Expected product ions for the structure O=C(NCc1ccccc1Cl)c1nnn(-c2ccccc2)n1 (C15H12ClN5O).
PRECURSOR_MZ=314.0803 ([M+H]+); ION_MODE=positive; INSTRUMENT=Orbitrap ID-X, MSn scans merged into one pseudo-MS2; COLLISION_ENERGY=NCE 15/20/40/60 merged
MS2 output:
63.0228 (10)  65.0384 (29)  89.0384 (23)  90.0463 (10)  92.0492 (55)  93.0571 (20)  98.9994 (12)  125.0150 (100)  162.0103 (18)  180.0210 (35)  206.0838 (22)  229.0528 (13)  241.0527 (47)  250.0975 (9)  251.1053 (40)  314.0805 (18)
